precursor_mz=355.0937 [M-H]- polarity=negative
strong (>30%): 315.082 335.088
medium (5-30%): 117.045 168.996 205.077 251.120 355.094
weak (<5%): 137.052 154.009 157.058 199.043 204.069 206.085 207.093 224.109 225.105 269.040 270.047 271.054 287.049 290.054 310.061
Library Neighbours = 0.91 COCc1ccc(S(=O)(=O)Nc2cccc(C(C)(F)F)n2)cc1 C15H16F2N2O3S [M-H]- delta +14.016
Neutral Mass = 356.1006
Formula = C16H18F2N2O3S
Neutral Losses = FH (hydrogen fluoride) to 335.088
Rdbe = 8
Smiles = FC(C)(F)c1cccc(NS(=O)(=O)c2cccc(COCC)c2)n1
Instrument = Bruker timsTOF Pro 2
Collision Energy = 40 eV
Ccs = 177.6
